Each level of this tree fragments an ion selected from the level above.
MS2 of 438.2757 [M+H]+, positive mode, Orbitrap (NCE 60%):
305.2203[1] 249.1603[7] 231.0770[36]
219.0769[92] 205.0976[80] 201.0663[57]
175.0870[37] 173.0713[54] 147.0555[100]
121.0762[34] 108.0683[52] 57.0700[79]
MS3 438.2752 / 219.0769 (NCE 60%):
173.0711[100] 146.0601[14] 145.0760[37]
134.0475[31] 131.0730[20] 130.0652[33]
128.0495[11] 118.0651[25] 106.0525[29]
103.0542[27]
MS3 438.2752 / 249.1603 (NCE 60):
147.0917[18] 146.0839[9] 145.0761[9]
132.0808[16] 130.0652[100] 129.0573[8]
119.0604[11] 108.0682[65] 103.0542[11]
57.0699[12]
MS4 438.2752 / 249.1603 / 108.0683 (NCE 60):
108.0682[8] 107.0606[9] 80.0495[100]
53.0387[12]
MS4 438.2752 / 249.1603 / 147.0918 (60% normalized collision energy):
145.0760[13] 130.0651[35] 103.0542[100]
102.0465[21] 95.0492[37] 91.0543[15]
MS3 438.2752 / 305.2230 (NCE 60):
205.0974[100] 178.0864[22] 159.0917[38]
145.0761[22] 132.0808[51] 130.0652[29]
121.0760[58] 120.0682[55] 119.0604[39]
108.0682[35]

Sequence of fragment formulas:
C26H36N3O3+, minus C15H25N gives C11H11N2O3+
C26H36N3O3+, minus C12H15NO gives C14H21N2O2+, minus C8H13O2 gives C6H8N2+
C26H36N3O3+, minus C8H7NO gives C18H29N2O2+
Formula	C26H35N3O3
Class	N-phenylureas
Smiles	c1(C)ccc(NC(=O)Nc2cc(C3CC3C(=O)O)ccc2N(CC(C)C)CC(C)C)cc1
Name	IDO-IN-4
